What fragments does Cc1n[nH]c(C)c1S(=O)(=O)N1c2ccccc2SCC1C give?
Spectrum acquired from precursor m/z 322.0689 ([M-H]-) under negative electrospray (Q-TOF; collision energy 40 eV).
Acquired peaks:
mz,intensity
94.0537,100
110.0485,24
158.0157,68
